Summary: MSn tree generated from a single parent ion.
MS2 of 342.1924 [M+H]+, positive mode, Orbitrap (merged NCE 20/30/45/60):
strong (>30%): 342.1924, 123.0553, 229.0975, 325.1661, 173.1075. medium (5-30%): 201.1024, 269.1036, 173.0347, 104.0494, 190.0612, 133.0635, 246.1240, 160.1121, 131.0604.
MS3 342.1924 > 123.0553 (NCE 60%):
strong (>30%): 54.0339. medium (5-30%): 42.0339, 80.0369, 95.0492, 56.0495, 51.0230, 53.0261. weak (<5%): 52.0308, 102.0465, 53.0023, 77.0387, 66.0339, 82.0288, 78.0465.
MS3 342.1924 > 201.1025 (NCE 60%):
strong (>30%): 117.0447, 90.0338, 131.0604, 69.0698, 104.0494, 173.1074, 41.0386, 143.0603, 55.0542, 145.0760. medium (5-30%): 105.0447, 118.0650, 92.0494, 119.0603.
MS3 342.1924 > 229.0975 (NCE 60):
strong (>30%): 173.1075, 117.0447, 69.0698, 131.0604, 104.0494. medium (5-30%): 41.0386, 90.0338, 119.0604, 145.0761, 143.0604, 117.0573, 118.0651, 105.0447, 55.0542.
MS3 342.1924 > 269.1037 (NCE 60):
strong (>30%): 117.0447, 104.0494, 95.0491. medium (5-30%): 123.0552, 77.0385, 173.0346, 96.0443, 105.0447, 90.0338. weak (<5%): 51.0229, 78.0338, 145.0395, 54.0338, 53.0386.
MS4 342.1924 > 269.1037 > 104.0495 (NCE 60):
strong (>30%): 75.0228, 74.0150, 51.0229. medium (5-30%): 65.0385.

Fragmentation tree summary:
C18H24N5O2+ -(C12H17N3O)-> C6H7N2O+
C18H24N5O2+ -(C6H11N3O)-> C12H13N2O+
C18H24N5O2+ -(C5H11N3)-> C13H13N2O2+
C18H24N5O2+ -(C4H11N)-> C14H13N4O2+ -(C7H7N3O2)-> C7H6N+
- Formula: C18H23N5O2
- Assigned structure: Cc1cc(C(=O)Nc2ccc(C(N)=O)c(N3CCCCC3)c2)n(C)n1
